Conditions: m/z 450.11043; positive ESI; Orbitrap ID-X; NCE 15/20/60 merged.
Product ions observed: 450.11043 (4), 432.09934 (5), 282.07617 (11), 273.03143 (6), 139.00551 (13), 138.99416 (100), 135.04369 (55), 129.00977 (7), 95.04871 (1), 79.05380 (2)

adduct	[M+H]+
neutral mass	449.1030
diagnostic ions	135.04369 = methylenedioxybenzyl or methoxybenzoyl
formula	C25H20ClNO5
groups	lactam, ketone, alcohol, benzene ring, aryl chloride
smiles	CC(C(=O)c1ccc(Cl)cc1)C1(O)C(=O)N(Cc2ccc3c(c2)OCO3)c2ccccc21
